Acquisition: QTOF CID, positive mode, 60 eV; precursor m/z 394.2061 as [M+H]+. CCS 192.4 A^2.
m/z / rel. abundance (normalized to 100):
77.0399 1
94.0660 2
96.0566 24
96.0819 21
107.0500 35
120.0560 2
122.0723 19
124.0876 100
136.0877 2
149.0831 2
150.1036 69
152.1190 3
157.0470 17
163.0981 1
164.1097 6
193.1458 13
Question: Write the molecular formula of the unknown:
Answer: C19H25F2N5O2
Question: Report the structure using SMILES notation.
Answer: CCn1cnnc1C1CCCN(CC(=O)NCc2ccc(OC(F)F)cc2)C1
